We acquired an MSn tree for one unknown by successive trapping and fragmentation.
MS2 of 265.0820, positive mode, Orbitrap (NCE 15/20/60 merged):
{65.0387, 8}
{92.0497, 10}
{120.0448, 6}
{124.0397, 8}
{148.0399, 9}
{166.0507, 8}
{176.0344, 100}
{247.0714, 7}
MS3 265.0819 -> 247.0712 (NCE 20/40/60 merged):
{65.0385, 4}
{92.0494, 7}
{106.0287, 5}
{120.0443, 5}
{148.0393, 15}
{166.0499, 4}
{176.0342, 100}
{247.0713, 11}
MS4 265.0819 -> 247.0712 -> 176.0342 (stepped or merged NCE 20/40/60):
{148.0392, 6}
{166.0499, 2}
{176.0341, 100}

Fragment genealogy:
C12H13N2O5+ -(H2O)-> C12H11N2O4+ -(C3H5NO)-> C9H6NO3+
{"adduct": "[M+H]+", "formula": "C12H12N2O5", "smiles": "N1C(=O)COc2cc(C(=O)NCCC(=O)O)ccc21"}
